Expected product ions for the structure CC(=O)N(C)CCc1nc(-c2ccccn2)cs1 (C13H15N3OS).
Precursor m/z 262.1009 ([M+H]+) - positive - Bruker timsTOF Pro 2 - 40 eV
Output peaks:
Abundant (above 30% of base peak): m/z 189.0487	136.0224
Less abundant (5-30%): m/z 177.0494
Low abundance (below 5%): m/z 92.0506
